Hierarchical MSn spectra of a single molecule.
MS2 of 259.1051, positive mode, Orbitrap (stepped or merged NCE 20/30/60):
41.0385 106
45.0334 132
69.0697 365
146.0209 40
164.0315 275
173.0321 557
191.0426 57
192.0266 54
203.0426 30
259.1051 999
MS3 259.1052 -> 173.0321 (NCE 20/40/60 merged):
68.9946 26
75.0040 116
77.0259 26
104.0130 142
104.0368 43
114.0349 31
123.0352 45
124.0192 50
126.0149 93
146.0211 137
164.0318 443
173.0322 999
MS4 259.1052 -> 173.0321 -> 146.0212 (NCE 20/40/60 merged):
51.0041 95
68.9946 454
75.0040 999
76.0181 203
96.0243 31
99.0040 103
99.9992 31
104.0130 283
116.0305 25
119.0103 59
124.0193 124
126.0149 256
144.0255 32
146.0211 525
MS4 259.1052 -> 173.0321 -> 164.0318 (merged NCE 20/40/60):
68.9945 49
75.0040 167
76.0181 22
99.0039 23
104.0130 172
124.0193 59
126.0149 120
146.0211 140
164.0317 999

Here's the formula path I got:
C12H14F3N2O+ -(C5H10O)-> C7H4F3N2+ -(CHN)-> C6H3F3N+
1. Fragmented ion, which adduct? [M+H]+
2. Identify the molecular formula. C12H13F3N2O
3. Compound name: (S)-4-Isopropyl-2-(4-(trifluoromethyl)pyridin-2-yl)-4,5-dihydrooxazole
4. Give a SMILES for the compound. CC(C)C1COC(c2cc(C(F)(F)F)ccn2)=N1
